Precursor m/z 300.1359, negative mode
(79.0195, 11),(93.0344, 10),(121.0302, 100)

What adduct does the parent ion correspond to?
[M-H]-
Neutral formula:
C16H19N3O3
Precursor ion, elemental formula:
C16H18N3O3-
Major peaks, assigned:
121.0302 C7H5O2-, 93.0344 C6H5O-, 79.0195 C5H3O-
Candidate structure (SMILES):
CC(C)n1cc(C(=O)N2CCOc3cc(O)ccc3C2)cn1
Instrument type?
Bruker timsTOF Pro 2
Collision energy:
60 eV
Collision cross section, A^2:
174.8
